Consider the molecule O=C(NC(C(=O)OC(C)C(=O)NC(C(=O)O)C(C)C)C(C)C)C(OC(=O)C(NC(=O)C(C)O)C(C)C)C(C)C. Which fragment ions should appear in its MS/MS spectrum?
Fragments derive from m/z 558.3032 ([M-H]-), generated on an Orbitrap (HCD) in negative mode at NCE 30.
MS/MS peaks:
89.0243 -- 5
188.0924 -- 100
216.1233 -- 52
315.1906 -- 3
387.2108 -- 16
